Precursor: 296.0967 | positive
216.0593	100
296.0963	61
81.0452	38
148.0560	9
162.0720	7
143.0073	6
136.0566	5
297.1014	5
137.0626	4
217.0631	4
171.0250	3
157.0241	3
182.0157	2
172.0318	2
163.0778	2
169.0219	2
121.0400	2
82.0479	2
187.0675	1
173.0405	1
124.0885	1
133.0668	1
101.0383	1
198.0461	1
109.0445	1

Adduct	[M+H]+
Candidate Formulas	C14H15ClFN3O (+2.2 ppm), C12H14FN5OS (-3.0 ppm), C12H11F2N5O2 (+4.5 ppm), C7H12ClF2N9 (+7.4 ppm); 37 CHNOPSFCl formulas within 10 ppm
Formula	C14H15ClFN3O
Smiles	Fc1ccc(C2CN(Cc3c[nH]cn3)CCO2)c(Cl)c1
Instrument	Bruker timsTOF Pro 2
Collision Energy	stepped 20/40/60 eV
Ccs	164.8
